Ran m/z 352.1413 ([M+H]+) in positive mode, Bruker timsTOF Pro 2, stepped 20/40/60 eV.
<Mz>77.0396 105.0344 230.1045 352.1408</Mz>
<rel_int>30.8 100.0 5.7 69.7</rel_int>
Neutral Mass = 351.1331
Formula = C18H17N5O3
Smiles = O=C(c1ccccc1)N1CCC(Cn2c(-c3ncccn3)noc2=O)C1
